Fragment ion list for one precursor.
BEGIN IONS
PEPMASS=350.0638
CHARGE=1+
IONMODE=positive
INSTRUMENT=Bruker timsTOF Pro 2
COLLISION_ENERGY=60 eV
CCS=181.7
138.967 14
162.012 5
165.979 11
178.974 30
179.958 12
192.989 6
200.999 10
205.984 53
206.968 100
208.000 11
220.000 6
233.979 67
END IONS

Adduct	[M+H]+
Formula	C15H15N3O3S2
Groups	amide; benzene ring; thiazole
Smiles	n1c(NC(=O)C2(OCC)CCOC2)sc2c1ccc1scnc12
